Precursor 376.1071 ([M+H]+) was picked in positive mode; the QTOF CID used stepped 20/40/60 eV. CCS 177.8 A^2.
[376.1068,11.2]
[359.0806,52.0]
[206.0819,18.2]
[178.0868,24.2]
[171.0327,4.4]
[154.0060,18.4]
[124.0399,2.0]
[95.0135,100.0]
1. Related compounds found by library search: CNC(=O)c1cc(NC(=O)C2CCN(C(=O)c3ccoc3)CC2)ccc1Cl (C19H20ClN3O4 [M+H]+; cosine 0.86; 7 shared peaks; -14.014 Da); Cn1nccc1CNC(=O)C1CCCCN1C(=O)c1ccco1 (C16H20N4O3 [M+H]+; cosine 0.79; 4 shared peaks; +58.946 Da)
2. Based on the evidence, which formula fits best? C18H18ClN3O4
3. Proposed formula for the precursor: C18H19ClN3O4+
4. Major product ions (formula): 359.0806 C18H16ClN2O4+; 178.0868 C10H12NO2+; 95.0135 C5H3O2+
5. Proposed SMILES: NC(=O)c1ccc(NC(=O)C2CCN(C(=O)c3ccoc3)CC2)cc1Cl
6. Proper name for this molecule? N-(4-carbamoyl-3-chlorophenyl)-1-(furan-3-carbonyl)piperidine-4-carboxamide
